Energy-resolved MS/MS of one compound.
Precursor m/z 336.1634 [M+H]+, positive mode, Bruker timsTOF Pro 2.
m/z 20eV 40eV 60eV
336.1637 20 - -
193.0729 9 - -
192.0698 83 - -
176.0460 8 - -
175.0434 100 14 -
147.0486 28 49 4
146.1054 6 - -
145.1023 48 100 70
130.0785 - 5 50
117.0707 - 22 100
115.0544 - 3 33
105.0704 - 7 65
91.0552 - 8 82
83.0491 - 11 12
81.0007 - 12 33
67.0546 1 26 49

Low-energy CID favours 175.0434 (C7H11O3S+), whereas high-energy CID favours 117.0707 (C9H9+).
Question: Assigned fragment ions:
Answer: 192.0698 C7H14NO3S+, 175.0434 C7H11O3S+, 147.0486 C6H11O2S+, 145.1023 C11H13+, 130.0785 C10H10+, 117.0707 C9H9+, 115.0544 C9H7+, 105.0704 C8H9+
Question: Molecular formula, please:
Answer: C18H25NO3S
Question: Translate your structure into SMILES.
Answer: CC1(NC(=O)CC2(CS(C)(=O)=O)CC2)CCc2ccccc2C1
